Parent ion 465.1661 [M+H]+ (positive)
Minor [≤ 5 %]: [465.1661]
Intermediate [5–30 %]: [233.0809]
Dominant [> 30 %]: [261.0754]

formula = C25H24N2O7
fragments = 261.0754 C14H13O5+; 233.0809 C13H13O4+
class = Organic acids and derivatives / Carboxylic acids and derivatives
groups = carboxylic acid, amide, methoxy, benzene ring, indole
name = EiM07-20344
smiles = COc1cc(OC)c2c(C)c(CC(=O)NC(Cc3c[nH]c4ccccc34)C(=O)O)c(=O)oc2c1
instrument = Orbitrap ID-X
collision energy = 15% (normalized)
